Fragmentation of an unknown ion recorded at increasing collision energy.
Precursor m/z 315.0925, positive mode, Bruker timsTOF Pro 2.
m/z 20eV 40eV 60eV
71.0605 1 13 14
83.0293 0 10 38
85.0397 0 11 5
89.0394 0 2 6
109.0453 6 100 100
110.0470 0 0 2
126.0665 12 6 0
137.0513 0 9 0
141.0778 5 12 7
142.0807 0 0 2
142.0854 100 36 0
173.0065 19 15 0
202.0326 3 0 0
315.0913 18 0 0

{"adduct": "[M+H]+", "fragments": "173.0065 C7H6FO2S+; 126.0665 C5H8N3O+; 109.0453 C7H6F+; 85.0397 C3H5N2O+", "formula": "C12H15FN4O3S", "name": "N-{[3-(dimethylamino)-1,2,4-oxadiazol-5-yl]methyl}-3-fluoro-4-methylbenzene-1-sulfonamide", "smiles": "Cc1ccc(S(=O)(=O)NCc2nc(N(C)C)no2)cc1F"}
